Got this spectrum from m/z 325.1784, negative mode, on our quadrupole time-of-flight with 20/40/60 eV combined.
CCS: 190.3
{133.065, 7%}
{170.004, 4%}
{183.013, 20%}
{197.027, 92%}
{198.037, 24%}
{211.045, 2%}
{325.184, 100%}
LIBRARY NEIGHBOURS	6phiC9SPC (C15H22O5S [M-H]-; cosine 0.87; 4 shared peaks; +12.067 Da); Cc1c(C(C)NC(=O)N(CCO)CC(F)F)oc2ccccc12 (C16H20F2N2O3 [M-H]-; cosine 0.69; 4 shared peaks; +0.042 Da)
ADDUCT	[M-H]-
FORMULA	C17H22N6O
NAME	(5R,6S)-5-[(2-cyclopropylpyrimidin-4-yl)amino]-6-(1-ethyl-1H-pyrazol-4-yl)piperidin-2-one
SMILES	CCn1cc(C2NC(=O)CCC2Nc2ccnc(C3CC3)n2)cn1
